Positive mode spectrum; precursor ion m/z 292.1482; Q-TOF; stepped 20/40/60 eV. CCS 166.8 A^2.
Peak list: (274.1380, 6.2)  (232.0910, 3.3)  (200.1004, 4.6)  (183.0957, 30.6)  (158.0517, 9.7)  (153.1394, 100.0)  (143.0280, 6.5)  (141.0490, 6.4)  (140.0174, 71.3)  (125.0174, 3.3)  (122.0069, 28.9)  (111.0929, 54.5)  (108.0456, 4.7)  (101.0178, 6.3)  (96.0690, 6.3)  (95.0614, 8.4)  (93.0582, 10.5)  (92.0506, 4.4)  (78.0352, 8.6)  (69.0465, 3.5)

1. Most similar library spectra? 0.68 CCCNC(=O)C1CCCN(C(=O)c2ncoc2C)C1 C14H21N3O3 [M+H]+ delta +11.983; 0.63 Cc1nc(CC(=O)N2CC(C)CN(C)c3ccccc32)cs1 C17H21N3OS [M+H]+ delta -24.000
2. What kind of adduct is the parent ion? [M+H]+
3. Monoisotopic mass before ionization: 291.1405
4. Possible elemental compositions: C15H21N3OS (+1.3 ppm), C13H23FNO3P (+3.3 ppm), C11H21N3O6 (-7.3 ppm), C7H17F4N7O (-7.4 ppm), C7H20ClF2N7O (+8.0 ppm); 21 CHNOPSFCl formulas within 10 ppm
5. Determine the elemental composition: C15H21N3OS
6. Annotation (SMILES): CC(C)c1cnc(S(=O)Cc2ccccn2)n1C(C)C
